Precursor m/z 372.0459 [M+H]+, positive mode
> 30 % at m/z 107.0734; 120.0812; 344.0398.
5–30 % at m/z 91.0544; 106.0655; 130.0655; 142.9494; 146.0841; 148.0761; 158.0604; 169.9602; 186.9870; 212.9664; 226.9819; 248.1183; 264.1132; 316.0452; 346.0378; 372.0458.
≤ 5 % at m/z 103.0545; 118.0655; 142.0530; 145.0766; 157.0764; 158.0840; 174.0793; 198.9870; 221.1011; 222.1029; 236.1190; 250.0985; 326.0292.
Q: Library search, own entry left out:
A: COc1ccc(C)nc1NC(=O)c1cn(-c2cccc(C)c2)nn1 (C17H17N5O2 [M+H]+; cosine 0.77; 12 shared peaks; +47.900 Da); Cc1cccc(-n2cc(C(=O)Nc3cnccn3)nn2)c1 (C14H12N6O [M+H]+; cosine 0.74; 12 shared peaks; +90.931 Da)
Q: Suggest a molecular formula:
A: C16H14BrN5O
Q: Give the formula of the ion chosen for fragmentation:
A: C16H15BrN5O+
Q: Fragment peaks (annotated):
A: 212.9664 C7H6BrN2O+; 186.9870 C6H8BrN2+; 174.0793 C8H8N5+; 169.9602 C6H5BrN+; 91.0544 C7H7+
Q: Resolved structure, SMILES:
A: Cc1cccc(-n2cc(C(=O)Nc3ccc(Br)c(C)n3)nn2)c1
Q: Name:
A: N-(5-bromo-6-methylpyridin-2-yl)-1-(3-methylphenyl)-1H-1,2,3-triazole-4-carboxamide
Q: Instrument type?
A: Bruker timsTOF Pro 2
Q: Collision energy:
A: stepped 20/40/60 eV
Q: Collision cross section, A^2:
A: 183.2
